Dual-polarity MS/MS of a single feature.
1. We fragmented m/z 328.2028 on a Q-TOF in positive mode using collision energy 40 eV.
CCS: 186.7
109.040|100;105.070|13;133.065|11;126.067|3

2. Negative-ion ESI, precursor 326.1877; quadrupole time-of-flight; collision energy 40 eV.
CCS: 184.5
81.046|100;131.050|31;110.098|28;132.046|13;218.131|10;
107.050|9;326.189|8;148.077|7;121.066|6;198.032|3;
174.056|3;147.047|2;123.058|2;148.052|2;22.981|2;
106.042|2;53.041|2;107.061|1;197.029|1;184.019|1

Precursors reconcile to 327.1955 from 328.2028 as [M+H]+; 327.1950 from 326.1877 as [M-H]-.
1. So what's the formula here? C19H25N3O2
2. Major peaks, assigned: from the [M+H]+ precursor, 133.065 C9H9O+, 126.067 C5H8N3O+, 109.040 C5H5N2O+, 105.070 C8H9+
3. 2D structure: CCC(CC)n1nc(C)cc1C(=O)NC1COc2ccc(C)cc21
